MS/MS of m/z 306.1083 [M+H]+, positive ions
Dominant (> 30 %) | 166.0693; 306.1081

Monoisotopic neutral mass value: 305.0998. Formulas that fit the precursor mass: C12H17F2N3O2S (+0.2 ppm), C20H13F2N (-1.9 ppm), C15H16FN3OS (+4.0 ppm); 45 CHNOPSFCl formulas within 10 ppm. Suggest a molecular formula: C15H16FN3OS. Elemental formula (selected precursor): C15H17FN3OS+. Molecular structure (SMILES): O=C(NCCc1nc2c(s1)CCCC2)c1cncc(F)c1. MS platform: Bruker timsTOF Pro 2. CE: 20 eV. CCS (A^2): 172.9.
